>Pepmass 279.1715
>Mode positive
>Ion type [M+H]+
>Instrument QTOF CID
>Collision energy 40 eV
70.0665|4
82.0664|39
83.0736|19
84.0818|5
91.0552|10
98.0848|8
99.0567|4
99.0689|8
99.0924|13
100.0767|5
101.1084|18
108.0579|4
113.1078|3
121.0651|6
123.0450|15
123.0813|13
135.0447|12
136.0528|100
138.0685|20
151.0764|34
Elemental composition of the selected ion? C15H23N2O3+
Determine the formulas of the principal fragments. 151.0764 C9H11O2+; 138.0685 C8H10O2+; 136.0528 C8H8O2+; 123.0450 C7H7O2+; 101.1084 C5H13N2+; 99.0924 C5H11N2+; 83.0736 C5H9N+; 82.0664 C5H8N+
What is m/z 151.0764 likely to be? C9H11O2+
For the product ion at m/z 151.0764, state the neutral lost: C6H12N2O
Neutral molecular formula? C15H22N2O3
DBE: 6
Functional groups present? amide, methoxy, secondary amine, benzene ring
Best-matching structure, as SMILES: COc1cc(C)ccc1OCC(=O)N1CCCNCC1
